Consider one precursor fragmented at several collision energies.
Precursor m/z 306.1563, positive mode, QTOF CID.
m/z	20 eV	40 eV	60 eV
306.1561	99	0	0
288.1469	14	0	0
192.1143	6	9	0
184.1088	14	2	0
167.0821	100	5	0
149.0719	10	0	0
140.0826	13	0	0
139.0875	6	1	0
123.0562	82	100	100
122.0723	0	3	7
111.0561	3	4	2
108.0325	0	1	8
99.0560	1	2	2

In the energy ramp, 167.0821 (C8H11N2O2+) starts as the base peak and 123.0562 (C6H7N2O+) ends as it.
{"adduct": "[M+H]+", "fragments": "288.1469 C14H18N5O2+, 184.1088 C8H14N3O2+, 167.0821 C8H11N2O2+, 140.0826 C6H10N3O+, 123.0562 C6H7N2O+", "formula": "C14H19N5O3", "name": "3-ethyl-N-[(3S,4S)-4-[(1-methyl-1H-pyrazol-4-yl)oxy]oxolan-3-yl]-1H-pyrazole-5-carboxamide", "smiles": "c1(C(=O)NC2COCC2Oc2cnn(C)c2)cc(CC)n[nH]1"}
